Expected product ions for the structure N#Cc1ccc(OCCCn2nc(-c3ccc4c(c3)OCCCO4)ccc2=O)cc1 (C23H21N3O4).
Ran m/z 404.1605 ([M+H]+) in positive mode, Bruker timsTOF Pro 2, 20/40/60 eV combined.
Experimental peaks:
143.0611=42 C9H7N2+,160.0602=33,171.0565=136 C10H7N2O+,187.0577=75,188.0574=48 C10H8N2O2+,199.0536=154,201.0620=87,215.0462=31 C11H7N2O3+,216.0539=47,229.0817=204,244.0855=60,245.0931=135 C13H13N2O3+,256.0863=31,257.0932=307 C14H13N2O3+,285.1248=765 C16H17N2O3+,404.1613=999 C23H22N3O4+
